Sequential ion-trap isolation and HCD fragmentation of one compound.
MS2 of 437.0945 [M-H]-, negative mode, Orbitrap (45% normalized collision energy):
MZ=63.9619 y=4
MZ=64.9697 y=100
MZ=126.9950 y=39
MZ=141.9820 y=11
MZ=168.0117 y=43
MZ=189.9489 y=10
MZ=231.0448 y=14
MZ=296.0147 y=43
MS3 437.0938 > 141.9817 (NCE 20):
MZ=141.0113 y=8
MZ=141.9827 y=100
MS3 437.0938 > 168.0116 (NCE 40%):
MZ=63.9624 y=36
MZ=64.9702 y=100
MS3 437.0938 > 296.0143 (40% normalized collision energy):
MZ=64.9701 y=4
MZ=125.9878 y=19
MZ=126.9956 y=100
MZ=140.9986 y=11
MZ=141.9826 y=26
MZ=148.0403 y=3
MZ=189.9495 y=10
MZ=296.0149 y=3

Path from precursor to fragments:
C20H22ClN2O5S- -(C13H16ClNO3)-> C7H6NO2S-
C20H22ClN2O5S- -(C7H11NO2)-> C13H11ClNO3S-
- Give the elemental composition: C20H23ClN2O5S
- Can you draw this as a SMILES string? O=S(=O)(NCc1ccccc1)c1ccc(OCC(=O)NCC2CCCO2)c(Cl)c1
